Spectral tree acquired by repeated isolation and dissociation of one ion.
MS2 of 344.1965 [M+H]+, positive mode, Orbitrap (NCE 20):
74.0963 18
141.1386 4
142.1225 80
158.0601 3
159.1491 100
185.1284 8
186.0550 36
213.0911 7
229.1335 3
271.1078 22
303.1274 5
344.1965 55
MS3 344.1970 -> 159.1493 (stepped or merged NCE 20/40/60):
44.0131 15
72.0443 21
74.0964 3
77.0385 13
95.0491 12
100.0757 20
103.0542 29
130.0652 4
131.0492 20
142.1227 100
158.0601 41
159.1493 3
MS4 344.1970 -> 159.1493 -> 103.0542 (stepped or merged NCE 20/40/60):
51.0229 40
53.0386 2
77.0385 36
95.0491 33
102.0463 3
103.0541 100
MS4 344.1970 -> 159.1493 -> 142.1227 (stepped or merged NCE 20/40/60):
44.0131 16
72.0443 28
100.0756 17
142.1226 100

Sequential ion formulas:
C19H26N3O3+ -(C11H7NO2)-> C8H19N2O+ -(H12N2O)-> C8H7+
C19H26N3O3+ -(C11H7NO2)-> C8H19N2O+ -(H3N)-> C8H16NO+
Question: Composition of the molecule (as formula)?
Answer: C19H25N3O3
Question: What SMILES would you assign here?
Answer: CCN(CC)C(=O)CCCNC(=O)Cc1cc2ccccc2c(=O)[nH]1
